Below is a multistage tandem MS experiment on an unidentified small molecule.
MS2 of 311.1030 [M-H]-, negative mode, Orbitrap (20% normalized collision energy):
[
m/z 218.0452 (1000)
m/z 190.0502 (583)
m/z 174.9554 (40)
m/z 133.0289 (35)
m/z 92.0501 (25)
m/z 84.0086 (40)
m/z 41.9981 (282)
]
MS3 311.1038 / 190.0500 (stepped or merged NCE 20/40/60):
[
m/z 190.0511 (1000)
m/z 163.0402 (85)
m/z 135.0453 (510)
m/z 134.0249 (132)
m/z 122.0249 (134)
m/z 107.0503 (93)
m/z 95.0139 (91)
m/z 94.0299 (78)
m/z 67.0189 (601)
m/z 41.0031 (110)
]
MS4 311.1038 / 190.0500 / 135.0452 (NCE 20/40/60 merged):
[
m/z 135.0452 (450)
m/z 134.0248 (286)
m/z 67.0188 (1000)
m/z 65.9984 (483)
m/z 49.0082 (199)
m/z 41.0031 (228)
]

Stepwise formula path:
C17H15N2O4-, minus C7H7NO gives C10H8NO3-, minus C2HNO gives C8H7O2-
What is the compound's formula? C17H16N2O4. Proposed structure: O=C(NCC(O)c1ccc(-c2ccco2)o1)Nc1ccccc1.
